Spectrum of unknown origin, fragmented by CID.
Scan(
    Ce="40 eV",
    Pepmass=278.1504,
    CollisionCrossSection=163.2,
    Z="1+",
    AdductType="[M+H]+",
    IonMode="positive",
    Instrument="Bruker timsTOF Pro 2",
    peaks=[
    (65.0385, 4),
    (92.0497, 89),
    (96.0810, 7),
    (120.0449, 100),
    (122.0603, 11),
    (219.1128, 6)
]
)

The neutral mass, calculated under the [M+H]+ assumption, is 278.1504 - 1.0073 = 277.1431 Da.
Searched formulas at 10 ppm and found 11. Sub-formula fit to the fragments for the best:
C14H19N3O3 +1.7 ppm, 100%
C8H20N7O2P +5.5 ppm, 54%
C12H16FN7 -7.2 ppm, 97%
While C14H19N3O3 and C12H16FN7 explain an equal share of the peaks, the assignment goes to C14H19N3O3 (+1.7 ppm, RDBE 7).
Subformula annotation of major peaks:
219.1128 C12H15N2O2+, loss of C2H5NO
122.0603 C7H8NO+, loss of C7H12N2O2
120.0449 C7H6NO+, loss of C7H14N2O2
96.0810 C6H10N+, loss of C8H10N2O3
92.0497 C6H6N+, loss of C8H14N2O3
65.0385 C5H5+, loss of C9H15N3O3
Putative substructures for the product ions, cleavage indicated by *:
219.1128 *C1(O)CCCN(C(=O)c2cncc(C)c2)C1
122.0603 *C(=O)c1cncc(C)c1
120.0449 *C(=O)c1cncc(C)c1
92.0497 *c1cncc(C)c1
Hence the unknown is Cc1cncc(C(=O)N2CCCC(O)(CC(N)=O)C2)c1, corresponding to C14H19N3O3.
